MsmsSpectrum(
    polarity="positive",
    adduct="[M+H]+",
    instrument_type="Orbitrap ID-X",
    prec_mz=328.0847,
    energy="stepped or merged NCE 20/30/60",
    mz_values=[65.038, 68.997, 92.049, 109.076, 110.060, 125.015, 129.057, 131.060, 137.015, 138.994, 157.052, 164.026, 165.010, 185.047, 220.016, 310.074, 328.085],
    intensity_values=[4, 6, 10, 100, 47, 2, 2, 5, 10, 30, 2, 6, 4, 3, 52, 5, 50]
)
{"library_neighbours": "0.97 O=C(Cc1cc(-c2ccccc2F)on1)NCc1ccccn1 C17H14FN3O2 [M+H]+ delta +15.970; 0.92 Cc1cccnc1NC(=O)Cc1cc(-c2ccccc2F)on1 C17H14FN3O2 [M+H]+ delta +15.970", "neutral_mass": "327.0775", "candidate_formulas": "C17H14ClN3O2 (-0.1 ppm), C9H15ClF5N3O2 (+0.4 ppm), C9H18ClN5O4S (+1.9 ppm), C10H14ClN9S (-2.2 ppm), C11H15F2NO8 (+2.6 ppm); 33 CHNOPSFCl formulas within 5 ppm", "formula": "C17H14ClN3O2", "precursor_ion": "C17H15ClN3O2+", "fragments": "310.074 C17H13ClN3O+, 220.016 C11H7ClNO2+, 164.026 C9H7ClN+, 131.060 C8H7N2+, 109.076 C6H9N2+, 92.049 C6H6N+", "neutral_losses": "H2O (water) to 310.074", "smiles": "O=C(Cc1cc(-c2ccc(Cl)cc2)on1)NCc1ccccn1"}
